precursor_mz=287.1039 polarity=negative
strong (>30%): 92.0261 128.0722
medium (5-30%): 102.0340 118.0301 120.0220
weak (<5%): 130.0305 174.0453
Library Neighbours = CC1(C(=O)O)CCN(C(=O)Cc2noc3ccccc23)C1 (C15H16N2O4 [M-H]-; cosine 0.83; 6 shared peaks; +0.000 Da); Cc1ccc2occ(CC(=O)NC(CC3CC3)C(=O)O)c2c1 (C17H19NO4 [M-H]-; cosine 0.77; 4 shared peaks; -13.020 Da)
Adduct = [M-H]-
Neutral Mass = 288.1110
Formula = C15H16N2O4
Fragments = 174.0453 C9H6N2O2-; 130.0305 C8H4NO-; 128.0722 C6H10NO2-; 120.0220 C7H4O2-; 118.0301 C7H4NO-; 102.0340 C7H4N-; 92.0261 C6H4O-
Smiles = O=C(O)C1CCCN(C(=O)Cc2noc3ccccc23)C1
Instrument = Bruker timsTOF Pro 2
Collision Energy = 60 eV
Ccs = 165.9
